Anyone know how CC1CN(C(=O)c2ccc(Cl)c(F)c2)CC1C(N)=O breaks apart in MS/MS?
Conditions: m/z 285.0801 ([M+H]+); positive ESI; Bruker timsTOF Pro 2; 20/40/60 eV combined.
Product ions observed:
108.985,117 128.991,455 156.988,1000 268.054,297 285.081,144
Ion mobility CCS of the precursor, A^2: 161.1
